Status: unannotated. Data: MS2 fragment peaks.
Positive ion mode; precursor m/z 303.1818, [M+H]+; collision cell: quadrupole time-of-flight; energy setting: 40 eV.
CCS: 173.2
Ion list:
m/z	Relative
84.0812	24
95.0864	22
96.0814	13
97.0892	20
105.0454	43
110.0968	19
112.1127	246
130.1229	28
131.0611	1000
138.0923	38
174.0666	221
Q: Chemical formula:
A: C16H22N4O2
Q: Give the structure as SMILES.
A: CC(C)(O)C1CCCN1C(=O)NCc1cn2ccccc2n1
